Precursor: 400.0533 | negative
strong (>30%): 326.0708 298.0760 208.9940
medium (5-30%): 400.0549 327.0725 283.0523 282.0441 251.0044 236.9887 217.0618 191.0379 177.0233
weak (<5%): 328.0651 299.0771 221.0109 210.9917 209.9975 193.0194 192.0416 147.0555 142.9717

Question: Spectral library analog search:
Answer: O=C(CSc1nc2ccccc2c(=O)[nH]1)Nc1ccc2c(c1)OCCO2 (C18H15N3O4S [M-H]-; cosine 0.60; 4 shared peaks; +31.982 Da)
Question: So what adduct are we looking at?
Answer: [M-H]-
Question: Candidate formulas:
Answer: C19H16ClN3O3S (+1.2 ppm), C12H20Cl2F3NO6 (-3.5 ppm), C14H14Cl2FN7O2 (+8.9 ppm), C12H21FN3O5PS2 (-9.6 ppm); 212 CHNOPSFCl formulas within 10 ppm
Question: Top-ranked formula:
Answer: C19H16ClN3O3S
Question: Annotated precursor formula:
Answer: C19H15ClN3O3S-
Question: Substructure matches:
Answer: amide; methoxy; thioether; benzene ring; aryl chloride
Question: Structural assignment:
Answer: COc1cccc(NC(=O)CSc2nccn(-c3cccc(Cl)c3)c2=O)c1
Question: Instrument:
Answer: Bruker timsTOF Pro 2
Question: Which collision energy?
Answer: stepped 20/40/60 eV
Question: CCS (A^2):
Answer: 192.7
